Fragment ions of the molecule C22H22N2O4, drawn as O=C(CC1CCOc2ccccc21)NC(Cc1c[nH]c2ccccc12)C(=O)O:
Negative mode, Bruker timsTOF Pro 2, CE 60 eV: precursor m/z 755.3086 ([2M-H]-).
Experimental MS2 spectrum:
W up to 5%	74.0244 [C2H4NO2-]	173.0603 [C11H9O2-]	186.0932 [C12H12NO-]	190.0882 [C11H12NO2-]
M 5 to 30%	116.0509 [C8H6N-]	147.0809 [C10H11O-]	159.0930 [C10H11N2-]	204.1026 [C12H14NO2-]	333.1600 [C21H21N2O2-]
S over 30%	203.0821 [C11H11N2O2-]	248.0919 [C13H14NO4-]	377.1494 [C22H21N2O4-]
CCS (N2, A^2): 262.5
